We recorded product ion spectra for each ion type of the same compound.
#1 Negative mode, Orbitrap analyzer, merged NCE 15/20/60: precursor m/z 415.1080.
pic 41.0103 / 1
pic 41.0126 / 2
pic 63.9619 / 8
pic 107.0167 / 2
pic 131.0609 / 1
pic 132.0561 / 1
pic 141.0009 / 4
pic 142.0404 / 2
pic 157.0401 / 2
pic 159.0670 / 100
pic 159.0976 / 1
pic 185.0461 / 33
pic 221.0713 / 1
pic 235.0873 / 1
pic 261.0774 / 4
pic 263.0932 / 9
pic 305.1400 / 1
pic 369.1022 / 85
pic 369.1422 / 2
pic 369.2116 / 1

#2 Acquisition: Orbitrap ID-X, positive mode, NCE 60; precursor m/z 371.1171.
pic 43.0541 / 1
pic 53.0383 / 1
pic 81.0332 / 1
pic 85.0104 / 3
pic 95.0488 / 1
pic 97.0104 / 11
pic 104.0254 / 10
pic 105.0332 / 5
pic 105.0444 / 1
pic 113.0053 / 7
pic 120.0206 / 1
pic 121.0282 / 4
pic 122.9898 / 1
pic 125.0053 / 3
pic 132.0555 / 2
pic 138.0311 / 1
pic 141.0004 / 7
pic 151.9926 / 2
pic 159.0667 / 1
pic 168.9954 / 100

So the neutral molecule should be 370.1098 from 415.1080 as [M+HCOO]-, 370.1098 from 371.1171 as [M+H]+.
Q: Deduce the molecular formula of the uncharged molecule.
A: C18H18N4O3S
Q: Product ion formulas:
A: from the [M+HCOO]- precursor, 369.1022 C18H17N4O3S-; 263.0932 C15H11N4O-; 159.0670 C8H7N4-; 141.0009 C6H5O2S-; 63.9619 O2S-
Q: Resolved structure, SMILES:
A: n1cn[nH]c1-c1cccc(NC(=O)c2ccccc2S(=O)(=O)C(C)C)c1
